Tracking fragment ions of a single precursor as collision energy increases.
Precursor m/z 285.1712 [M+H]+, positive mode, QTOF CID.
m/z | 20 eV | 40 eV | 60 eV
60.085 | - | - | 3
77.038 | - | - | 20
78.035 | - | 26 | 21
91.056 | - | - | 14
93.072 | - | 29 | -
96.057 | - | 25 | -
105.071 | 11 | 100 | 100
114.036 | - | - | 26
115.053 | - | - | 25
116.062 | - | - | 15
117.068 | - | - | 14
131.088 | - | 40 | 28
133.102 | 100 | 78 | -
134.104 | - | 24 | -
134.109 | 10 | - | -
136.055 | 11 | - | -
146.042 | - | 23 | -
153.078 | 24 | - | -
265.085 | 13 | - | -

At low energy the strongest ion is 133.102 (C10H13+), but at high energy 105.071 (C8H9+) outgrows it.
Question: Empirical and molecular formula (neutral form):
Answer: C16H20N4O
Question: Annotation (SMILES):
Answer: Cc1cccc(C)c1C(C)NCC(=O)Nc1cccnn1
Question: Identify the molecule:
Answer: 2-{[1-(2,6-dimethylphenyl)ethyl]amino}-N-(pyridazin-3-yl)acetamide
